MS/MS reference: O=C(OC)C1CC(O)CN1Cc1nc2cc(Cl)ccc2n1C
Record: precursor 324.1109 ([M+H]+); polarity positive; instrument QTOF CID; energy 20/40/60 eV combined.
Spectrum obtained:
[
179.0377, 100 (C9H8ClN2+)
158.0817, 68 (C7H12NO3+)
324.1116, 68 (C15H19ClN3O3+)
130.0868, 54 (C6H12NO2+)
100.0762, 13 (C5H10NO+)
167.0377, 9 (C8H8ClN2+)
144.0684, 8 (C9H8N2+)
82.0655, 6 (C5H8N+)
137.0032, 4
117.0578, 4
126.0110, 4
264.0902, 4 (C13H15ClN3O+)
143.0607, 3 (C9H7N2+)
]
